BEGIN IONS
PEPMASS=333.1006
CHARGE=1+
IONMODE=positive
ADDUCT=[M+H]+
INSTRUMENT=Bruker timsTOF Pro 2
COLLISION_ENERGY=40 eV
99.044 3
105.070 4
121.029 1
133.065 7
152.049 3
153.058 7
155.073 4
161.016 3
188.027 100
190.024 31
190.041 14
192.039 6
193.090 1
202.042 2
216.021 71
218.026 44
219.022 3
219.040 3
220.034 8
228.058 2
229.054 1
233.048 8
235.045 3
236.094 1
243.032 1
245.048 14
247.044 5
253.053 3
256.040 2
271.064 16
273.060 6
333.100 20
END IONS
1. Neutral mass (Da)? 332.0928
2. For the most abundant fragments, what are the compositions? 271.064 C15H12ClN2O+; 245.048 C13H10ClN2O+; 216.021 C12H7ClNO+; 190.041 C11H9ClN+; 188.027 C11H7ClN+
3. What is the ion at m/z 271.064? C15H12ClN2O+
4. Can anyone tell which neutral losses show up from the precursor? C4H8O2 (C4H8O2) to 245.048
5. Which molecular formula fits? C17H17ClN2O3
6. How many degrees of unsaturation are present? 10
7. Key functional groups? amide, benzene ring, pyridine, aryl chloride
8. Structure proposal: O=C(NCC1COCCO1)c1cncc(-c2ccc(Cl)cc2)c1
9. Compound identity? 5-(4-chlorophenyl)-N-[(1,4-dioxan-2-yl)methyl]pyridine-3-carboxamide
